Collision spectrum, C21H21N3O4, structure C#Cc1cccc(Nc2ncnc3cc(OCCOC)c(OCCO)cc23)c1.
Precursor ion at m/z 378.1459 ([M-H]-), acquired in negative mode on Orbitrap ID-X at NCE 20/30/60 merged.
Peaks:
High (over 30%) | 246.0661 [C15H8N3O-], 333.1103, 334.1180 [C19H16N3O3-], 378.1440 [C21H20N3O4-]
Mid (5 to 30%) | 134.0242, 218.0714, 247.0740, 274.0612 [C16H8N3O2-], 275.0690, 276.0767 [C16H10N3O2-], 288.0768 [C17H10N3O2-], 302.0922 [C18H12N3O2-]
